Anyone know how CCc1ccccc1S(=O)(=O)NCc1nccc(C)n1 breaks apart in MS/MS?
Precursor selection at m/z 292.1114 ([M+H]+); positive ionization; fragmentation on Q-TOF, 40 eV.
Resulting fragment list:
mass_to_charge = np.array([105.071,123.080,103.055,122.072,79.055,77.039,95.061,152.029,130.066,94.053,119.074,186.034,107.061])
height = np.array([100,31,29,29,26,22,17,10,4,3,3,2,2])
ion = ["C8H9+","","C8H7+","C6H8N3+","C6H7+","C6H5+","C5H7N2+","","","C5H6N2+","","","C6H7N2+"]
CCS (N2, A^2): 166.0
